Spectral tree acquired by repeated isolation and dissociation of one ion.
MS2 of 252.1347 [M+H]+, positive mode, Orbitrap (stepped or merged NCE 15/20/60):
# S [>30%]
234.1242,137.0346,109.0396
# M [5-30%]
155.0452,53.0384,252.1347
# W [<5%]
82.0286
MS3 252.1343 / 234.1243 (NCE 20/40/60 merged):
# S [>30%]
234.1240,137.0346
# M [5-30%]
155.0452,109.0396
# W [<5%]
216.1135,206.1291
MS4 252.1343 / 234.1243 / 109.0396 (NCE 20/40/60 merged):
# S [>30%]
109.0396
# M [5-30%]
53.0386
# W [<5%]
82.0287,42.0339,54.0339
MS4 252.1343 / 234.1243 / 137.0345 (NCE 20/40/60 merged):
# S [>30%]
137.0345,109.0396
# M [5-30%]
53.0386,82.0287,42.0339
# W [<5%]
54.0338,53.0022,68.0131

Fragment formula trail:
C12H18N3O3+, minus H2O gives C12H16N3O2+, minus C7H11NO gives C5H5N2O+
C12H18N3O3+, minus H2O gives C12H16N3O2+, minus C6H11N gives C6H5N2O2+
Q: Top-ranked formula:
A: C12H17N3O3
Q: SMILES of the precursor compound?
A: CC1CCN(C(=O)c2c(C(=O)O)cnn2C)CC1
